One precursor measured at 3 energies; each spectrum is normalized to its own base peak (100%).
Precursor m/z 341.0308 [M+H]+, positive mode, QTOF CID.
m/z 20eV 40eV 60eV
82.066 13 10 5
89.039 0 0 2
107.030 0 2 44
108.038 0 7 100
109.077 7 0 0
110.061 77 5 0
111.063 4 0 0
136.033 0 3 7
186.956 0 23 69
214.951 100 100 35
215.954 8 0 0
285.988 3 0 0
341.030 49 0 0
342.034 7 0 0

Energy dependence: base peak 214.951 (C8H5BrFO+) at low CE -> 108.038 (C7H5F+) at high CE.
- Assign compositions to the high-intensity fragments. 214.951 C8H5BrFO+; 186.956 C7H5BrF+; 108.038 C7H5F+; 107.030 C7H4F+; 82.066 C5H8N+
- Which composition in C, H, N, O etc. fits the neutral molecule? C14H14BrFN2O2
- Candidate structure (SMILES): CCc1nc(CNC(=O)c2c(F)ccc(Br)c2C)co1
- Exam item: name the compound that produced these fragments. 3-bromo-N-[(2-ethyl-1,3-oxazol-4-yl)methyl]-6-fluoro-2-methylbenzamide
